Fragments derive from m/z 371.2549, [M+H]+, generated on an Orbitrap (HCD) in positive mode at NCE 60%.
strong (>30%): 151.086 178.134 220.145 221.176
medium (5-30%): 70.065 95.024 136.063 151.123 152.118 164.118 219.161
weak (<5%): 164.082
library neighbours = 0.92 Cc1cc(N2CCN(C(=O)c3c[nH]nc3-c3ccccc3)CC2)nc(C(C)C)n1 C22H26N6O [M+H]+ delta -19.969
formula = C20H30N6O
rdbe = 9
groups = amide, piperazine, pyrazole, pyrimidine
smiles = Cc1cc(N2CCN(C(=O)c3cn[nH]c3C(C)(C)C)CC2)nc(C(C)C)n1
